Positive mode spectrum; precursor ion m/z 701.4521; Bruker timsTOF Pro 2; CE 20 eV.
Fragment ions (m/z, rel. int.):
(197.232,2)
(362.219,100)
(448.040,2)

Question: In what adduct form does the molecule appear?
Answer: [2M+Na]+
Question: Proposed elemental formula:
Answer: C21H29N3O
Question: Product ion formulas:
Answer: 362.219 C21H29N3NaO+
